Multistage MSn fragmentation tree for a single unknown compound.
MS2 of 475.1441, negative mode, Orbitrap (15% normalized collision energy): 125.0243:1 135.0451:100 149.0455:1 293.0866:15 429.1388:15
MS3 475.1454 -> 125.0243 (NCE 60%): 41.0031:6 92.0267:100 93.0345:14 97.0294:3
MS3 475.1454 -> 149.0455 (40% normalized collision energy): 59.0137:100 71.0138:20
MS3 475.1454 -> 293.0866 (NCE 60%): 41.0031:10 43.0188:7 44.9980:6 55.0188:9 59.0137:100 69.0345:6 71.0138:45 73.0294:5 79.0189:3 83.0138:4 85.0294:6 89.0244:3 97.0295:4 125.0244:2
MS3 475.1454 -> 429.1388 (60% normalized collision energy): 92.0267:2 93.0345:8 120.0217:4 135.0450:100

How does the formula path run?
C20H27O13- -(C14H22O10)-> C6H5O3-
C20H27O13- -(C15H18O8)-> C5H9O5-
C20H27O13- -(C9H10O4)-> C11H17O9-
C20H27O13- -(CH2O2)-> C19H25O11-
How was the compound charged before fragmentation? [M+HCOO]-. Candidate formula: C19H26O11. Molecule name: Bungeiside C. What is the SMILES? CC(=O)c1ccc(OC2OC(COC3OCC(O)C(O)C3O)C(O)C(O)C2O)cc1. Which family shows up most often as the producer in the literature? Asteraceae.
